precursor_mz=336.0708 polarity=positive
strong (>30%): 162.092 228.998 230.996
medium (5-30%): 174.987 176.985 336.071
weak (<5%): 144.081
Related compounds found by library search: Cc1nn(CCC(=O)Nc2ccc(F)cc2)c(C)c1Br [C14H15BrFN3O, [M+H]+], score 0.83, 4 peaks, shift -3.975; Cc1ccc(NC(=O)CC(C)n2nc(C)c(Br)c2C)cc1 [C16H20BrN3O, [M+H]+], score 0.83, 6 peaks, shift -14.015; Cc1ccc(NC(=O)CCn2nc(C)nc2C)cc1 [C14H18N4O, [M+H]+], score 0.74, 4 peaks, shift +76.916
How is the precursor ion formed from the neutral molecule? [M+H]+
Formula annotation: C15H18BrN3O
Precursor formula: C15H19BrN3O+
Degree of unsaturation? 8
Tentative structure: Cc1ccc(NC(=O)CCn2nc(C)c(Br)c2C)cc1
Instrument: Bruker timsTOF Pro 2
Energy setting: 20 eV
Collision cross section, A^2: 173.6
